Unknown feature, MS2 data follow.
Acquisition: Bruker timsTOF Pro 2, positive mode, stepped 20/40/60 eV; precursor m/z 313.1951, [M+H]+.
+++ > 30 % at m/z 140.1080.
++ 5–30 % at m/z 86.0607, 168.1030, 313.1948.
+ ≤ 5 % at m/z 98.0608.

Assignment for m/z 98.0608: C5H8NO+
Top-ranked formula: C16H28N2O2S
Substructure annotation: amide; lactam; thioether
Assigned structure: CSC1CCCC(NC(=O)C(C(C)C)N2CCCC2=O)C1
